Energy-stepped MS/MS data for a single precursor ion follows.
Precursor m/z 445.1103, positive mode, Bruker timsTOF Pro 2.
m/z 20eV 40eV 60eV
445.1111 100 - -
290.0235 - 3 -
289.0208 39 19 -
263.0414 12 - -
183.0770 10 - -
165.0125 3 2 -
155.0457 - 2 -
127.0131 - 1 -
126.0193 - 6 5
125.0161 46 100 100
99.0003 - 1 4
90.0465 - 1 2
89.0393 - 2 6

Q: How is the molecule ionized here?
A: [M+H]+
Q: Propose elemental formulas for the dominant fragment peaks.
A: 289.0208 C14H10ClN2OS+; 263.0414 C13H12ClN2S+
Q: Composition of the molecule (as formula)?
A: C21H21ClN4O3S
Q: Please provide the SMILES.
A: Cc1nn(Cc2ccc(Cl)cc2)c2sc(C(=O)N3CCC4(CC3)COC(=O)N4)cc12
